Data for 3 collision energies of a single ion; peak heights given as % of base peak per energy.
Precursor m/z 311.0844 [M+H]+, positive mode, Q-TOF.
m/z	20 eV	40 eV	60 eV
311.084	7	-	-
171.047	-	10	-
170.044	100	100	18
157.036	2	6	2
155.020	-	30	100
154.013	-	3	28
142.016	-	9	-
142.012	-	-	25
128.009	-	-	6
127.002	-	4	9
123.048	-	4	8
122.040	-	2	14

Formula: C12H14F4N2OS
Smiles: CSc1ccc(NCC(=O)N(C)CC(F)(F)F)cc1F
